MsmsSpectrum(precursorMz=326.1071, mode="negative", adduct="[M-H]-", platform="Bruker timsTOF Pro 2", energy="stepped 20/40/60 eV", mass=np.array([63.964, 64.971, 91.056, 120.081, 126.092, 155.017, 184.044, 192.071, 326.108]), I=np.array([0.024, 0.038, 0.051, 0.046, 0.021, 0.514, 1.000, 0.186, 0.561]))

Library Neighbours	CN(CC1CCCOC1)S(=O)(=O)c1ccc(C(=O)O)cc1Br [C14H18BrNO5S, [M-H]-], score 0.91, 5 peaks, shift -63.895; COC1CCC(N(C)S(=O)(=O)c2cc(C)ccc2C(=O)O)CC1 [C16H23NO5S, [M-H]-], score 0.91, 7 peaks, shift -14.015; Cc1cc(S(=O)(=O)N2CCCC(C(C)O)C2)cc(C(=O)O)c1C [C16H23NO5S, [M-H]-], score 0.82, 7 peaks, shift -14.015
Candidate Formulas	C15H21NO5S (+1.0 ppm), C12H22FNO6S (-2.5 ppm), C16H23ClNO2P (-3.4 ppm), C12H19F2NO7 (+4.3 ppm); 48 CHNOPSFCl formulas within 10 ppm
Formula	C15H21NO5S
Fragments	192.071 C7H14NO3S-; 184.044 C8H10NO2S-; 155.017 C7H7O2S-; 91.056 C7H7-; 64.971 HO2S-
Smiles	c1(C(=O)O)cccc(S(=O)(=O)N(C)C2CCC(O)CC2)c1C
Name	2-methyl-3-{methyl[(1r,4r)-4-hydroxycyclohexyl]sulfamoyl}benzoic acid
